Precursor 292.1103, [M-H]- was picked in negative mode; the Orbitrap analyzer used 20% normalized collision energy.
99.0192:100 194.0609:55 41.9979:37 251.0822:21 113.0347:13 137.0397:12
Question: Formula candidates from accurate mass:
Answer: C14H16FN3O3 (0.0 ppm), C11H21Cl2N5 (+0.6 ppm), C12H18F3N3S (+0.8 ppm), C15H20NO3P (-1.7 ppm), C9H20ClN7S (-4.7 ppm); 16 CHNOPSFCl formulas within 5 ppm
Question: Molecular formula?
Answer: C14H16FN3O3
Question: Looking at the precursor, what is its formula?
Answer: C14H15FN3O3-
Question: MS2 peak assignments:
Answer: 41.9979 CNO-
Question: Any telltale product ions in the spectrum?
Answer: 41.9979 = cyanate
Question: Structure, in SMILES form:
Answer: CC(O)(CNC(=O)Nc1conc1C)c1ccc(F)cc1
